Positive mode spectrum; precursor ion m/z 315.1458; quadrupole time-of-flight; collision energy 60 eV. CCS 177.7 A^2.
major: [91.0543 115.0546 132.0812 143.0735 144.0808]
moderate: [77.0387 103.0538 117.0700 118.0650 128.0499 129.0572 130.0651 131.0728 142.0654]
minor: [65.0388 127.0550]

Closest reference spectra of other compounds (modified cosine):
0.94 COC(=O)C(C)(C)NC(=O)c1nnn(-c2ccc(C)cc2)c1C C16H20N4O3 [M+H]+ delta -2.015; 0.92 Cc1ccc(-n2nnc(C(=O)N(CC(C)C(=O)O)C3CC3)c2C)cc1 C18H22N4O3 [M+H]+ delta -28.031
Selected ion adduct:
[M+H]+
Candidate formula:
C16H18N4O3
Annotate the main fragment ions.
91.0543 C7H7+, 77.0387 C6H5+, 65.0388 C5H5+
Identify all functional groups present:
carboxylic acid; amide; benzene ring
Structure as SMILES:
C(NC(=O)c1nnn(-c2ccc(C)cc2)c1C)(C(=O)O)C1CC1
